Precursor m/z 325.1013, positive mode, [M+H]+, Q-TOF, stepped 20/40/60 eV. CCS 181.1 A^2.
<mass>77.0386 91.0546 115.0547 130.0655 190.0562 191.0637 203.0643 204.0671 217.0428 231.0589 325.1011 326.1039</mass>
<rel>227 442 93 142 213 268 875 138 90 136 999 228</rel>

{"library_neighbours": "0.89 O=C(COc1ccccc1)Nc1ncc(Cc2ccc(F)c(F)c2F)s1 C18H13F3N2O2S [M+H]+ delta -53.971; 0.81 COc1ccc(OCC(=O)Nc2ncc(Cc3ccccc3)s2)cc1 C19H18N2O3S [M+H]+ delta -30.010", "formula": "C18H16N2O2S", "diagnostic_ions": "91.0546 = benzyl/tropylium, 77.0386 = phenyl", "rdbe": "12", "groups": "amide, benzene ring, thiazole", "smiles": "O(CC(=O)Nc1ncc(Cc2ccccc2)s1)c1ccccc1"}
